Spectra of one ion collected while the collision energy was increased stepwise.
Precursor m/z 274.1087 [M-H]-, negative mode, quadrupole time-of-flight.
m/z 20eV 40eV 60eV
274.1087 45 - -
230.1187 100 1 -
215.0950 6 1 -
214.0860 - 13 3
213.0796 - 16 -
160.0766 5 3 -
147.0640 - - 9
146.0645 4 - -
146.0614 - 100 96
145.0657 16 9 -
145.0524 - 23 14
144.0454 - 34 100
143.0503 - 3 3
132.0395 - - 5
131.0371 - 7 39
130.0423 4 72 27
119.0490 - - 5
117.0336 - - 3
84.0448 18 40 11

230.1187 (C14H16NO2-) rules the low-energy spectrum, and 144.0454 (C9H6NO-) rules the high-energy one.
Assigned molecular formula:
C15H17NO4
Record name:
1-[(4-methoxy-2,3-dihydro-1H-inden-1-yl)carbamoyl]cyclopropane-1-carboxylic acid
Structure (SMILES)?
N(C(=O)C1(C(=O)O)CC1)C1CCc2c(OC)cccc21
